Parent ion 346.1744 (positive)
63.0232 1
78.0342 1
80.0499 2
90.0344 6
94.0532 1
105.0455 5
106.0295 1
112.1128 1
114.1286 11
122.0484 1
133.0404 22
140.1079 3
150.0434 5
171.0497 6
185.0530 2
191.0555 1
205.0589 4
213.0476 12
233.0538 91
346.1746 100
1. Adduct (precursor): [M+H]+
2. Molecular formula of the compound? C16H22F3N3O2
3. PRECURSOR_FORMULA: C16H23F3N3O2+
4. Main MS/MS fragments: 233.0538 C9H8F3N2O2+; 213.0476 C9H7F2N2O2+; 205.0589 C8H8F3N2O+; 150.0434 C7H6N2O2+; 114.1286 C7H16N+
5. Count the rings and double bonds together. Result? 6
6. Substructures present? urea; pyridine; trifluoromethyl; long alkyl chain
7. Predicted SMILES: O=C(NCc1ccnc(OCC(F)(F)F)c1)N1CCCCCCC1
8. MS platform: Bruker timsTOF Pro 2
9. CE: 20/40/60 eV combined
10. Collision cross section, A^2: 180.7
